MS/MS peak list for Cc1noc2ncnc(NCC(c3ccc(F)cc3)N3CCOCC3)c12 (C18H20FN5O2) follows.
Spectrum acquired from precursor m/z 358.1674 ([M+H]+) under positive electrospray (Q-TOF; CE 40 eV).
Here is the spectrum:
above 30% of base peak: 107.0246 271.0997
5-30%: 109.0455 121.0452 133.0463 150.0723 160.0567 163.0676 177.0833 201.0829 242.0731 244.0888
Ion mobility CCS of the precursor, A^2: 183.7
